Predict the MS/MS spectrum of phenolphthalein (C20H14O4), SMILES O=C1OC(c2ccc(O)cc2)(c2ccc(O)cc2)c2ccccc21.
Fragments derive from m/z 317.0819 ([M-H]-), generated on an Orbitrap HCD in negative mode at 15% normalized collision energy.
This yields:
LARGE: 93.0339 [C6H5O-]. MEDIUM: 317.0807 [C20H13O4-], 273.0908 [C19H13O2-].
